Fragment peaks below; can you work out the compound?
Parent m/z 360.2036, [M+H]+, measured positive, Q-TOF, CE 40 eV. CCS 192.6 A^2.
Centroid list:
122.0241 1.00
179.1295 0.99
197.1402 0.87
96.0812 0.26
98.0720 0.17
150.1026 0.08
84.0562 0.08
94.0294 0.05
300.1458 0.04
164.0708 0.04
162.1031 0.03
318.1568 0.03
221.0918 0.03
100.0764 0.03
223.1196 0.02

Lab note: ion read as [M+H]+, so M = 360.2036 - 1.0073 = 359.1963 Da.
How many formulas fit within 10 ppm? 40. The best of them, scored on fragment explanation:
C18H25N5O3 +1.6 ppm, 100%
C13H26ClN9O +4.0 ppm, 100%
C12H26N9O2P +4.5 ppm, 100%
C16H24F3N5O +8.4 ppm, 100%
Rather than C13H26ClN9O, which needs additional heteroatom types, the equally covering C18H25N5O3 is selected (+1.6 ppm, RDBE 9).
Assign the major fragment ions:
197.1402 C9H17N4O+, loss of C9H9NO2
179.1295 C9H15N4+, loss of C9H11NO3
122.0241 C6H4NO2+, loss of C12H22N4O
98.0720 C4H8N3+, loss of C14H18N2O3
96.0812 C6H10N+, loss of C12H16N4O3
Substructure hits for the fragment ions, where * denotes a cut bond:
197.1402 *N1CCCC(O)(Cc2nncn2C)C1
179.1295 *N1CCCC(*)(Cc2nncn2C)C1
122.0241 *Oc1ccc(C(*)=O)cn1
98.0720 *Cc1nncn1C
We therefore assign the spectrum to CC(C)Oc1ccc(C(=O)N2CCCC(O)(Cc3nncn3C)C2)cn1, a compound of formula C18H25N5O3.
